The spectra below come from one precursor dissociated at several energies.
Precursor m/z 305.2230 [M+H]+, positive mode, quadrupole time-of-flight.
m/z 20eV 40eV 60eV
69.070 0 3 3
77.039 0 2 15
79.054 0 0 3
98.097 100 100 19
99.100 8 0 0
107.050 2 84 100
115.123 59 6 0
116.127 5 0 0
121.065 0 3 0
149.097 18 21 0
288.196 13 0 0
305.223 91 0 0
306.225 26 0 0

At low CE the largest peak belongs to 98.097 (C6H12N+); by high CE, 107.050 (C7H7O+) is largest.
FRAGMENTS: 288.196 C18H26NO2+; 149.097 C10H13O+; 115.123 C6H15N2+; 107.050 C7H7O+; 98.097 C6H12N+; 77.039 C6H5+
FORMULA: C18H28N2O2
SMILES: CCCOc1ccc(CCC(=O)N2CCC(N)CC2C)cc1
